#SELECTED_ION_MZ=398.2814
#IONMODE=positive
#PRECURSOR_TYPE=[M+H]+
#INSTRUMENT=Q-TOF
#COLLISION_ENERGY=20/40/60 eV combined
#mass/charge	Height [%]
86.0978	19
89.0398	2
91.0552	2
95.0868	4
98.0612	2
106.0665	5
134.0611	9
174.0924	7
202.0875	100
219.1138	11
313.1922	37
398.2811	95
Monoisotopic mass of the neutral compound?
397.2729
Q: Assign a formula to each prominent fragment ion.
313.1922 C19H25N2O2+, 219.1138 C12H15N2O2+, 202.0875 C12H12NO2+, 134.0611 C8H8NO+, 86.0978 C5H12N+
Formula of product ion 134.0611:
C8H8NO+
Are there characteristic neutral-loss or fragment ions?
91.0552 = benzyl/tropylium
State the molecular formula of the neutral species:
C24H35N3O2
From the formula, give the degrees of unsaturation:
9
Canonical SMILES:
O=C(NCC1(N2CCCCC2)CCCCC1)c1ccc(CN2CCCC2=O)cc1
